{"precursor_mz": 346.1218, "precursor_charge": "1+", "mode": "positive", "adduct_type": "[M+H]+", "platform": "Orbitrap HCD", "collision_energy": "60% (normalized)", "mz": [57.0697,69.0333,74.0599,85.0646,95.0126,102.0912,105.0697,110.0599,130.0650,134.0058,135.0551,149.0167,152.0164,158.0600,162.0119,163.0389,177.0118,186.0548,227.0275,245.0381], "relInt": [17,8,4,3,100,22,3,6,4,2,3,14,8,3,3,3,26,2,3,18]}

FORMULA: C17H19N3O3S
SMILES: CCCCC(=O)NC(=S)Nc1cccc(NC(=O)c2ccco2)c1
